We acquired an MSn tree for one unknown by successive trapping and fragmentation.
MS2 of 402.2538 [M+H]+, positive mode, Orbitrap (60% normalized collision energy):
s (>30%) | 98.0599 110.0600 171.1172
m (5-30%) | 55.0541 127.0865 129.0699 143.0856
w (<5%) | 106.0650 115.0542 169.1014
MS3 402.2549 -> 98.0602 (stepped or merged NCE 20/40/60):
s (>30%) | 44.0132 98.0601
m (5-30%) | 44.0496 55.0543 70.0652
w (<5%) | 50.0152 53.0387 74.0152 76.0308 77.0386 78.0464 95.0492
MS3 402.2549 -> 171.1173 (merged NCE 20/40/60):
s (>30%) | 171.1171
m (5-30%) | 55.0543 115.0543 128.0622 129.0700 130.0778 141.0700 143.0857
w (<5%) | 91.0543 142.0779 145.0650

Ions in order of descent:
C26H32N3O+ -(C21H24N2)-> C5H8NO+
C26H32N3O+ -(C13H17N3O)-> C13H15+
{"formula": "C26H31N3O", "class": "Imidazolidines", "smiles": "O=C1NCN(c2ccccc2)C12CCN(C1CCC3CCCc4cccc1c43)CC2"}
